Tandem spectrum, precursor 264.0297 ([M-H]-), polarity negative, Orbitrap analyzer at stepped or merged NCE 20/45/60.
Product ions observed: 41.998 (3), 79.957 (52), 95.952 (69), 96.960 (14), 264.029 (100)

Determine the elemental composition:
C7H11N3O6S
Class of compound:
Organic acids and derivatives > Carboxylic acids and derivatives > Amino acids, peptides, and analogues
In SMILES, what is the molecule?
NC(=O)C1CCC2CN1C(=O)N2OS(=O)(=O)O
Record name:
Avibactam
